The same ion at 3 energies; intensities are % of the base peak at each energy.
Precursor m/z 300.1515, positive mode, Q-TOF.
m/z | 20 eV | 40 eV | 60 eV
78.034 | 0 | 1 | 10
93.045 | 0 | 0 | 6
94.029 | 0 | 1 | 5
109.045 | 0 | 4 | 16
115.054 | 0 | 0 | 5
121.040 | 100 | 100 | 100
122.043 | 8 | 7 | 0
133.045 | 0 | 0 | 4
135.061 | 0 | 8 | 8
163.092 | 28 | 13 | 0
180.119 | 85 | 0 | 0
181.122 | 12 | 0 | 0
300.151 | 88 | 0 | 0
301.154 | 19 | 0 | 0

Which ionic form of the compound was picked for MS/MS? [M+H]+
Main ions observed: 180.119 C11H15FN+, 163.092 C11H12F+, 121.040 C6H5N2O+, 109.045 C7H6F+, 78.034 C5H4N+
Suggest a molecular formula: C17H18FN3O
Predicted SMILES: CC1CC(c2cccc(F)c2)N(C(=O)Nc2cccnc2)C1
